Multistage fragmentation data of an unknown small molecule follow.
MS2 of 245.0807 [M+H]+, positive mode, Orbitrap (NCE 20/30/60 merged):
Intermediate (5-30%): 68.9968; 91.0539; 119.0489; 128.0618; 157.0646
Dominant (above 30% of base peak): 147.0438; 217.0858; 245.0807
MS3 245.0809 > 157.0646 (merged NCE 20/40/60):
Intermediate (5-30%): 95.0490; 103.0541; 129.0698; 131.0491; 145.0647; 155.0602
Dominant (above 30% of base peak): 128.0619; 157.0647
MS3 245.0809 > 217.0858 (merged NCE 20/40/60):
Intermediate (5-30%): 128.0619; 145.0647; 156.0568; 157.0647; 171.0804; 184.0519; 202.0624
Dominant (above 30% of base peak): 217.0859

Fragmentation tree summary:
C14H13O4+ -(CO)-> C13H13O3+
1. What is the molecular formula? C14H12O4
2. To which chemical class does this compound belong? Phenylpropanoids and polyketides / Kavalactones
3. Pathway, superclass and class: Shikimates and Phenylpropanoids; Styrylpyrones; Kavalactones and derivatives
4. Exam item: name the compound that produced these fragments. 6-[2-(4-Hydroxyphenyl)ethenyl]-4-methoxypyran-2-one
5. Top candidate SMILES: c1(C=Cc2cc(OC)cc(=O)o2)ccc(O)cc1
6. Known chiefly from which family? Zingiberaceae
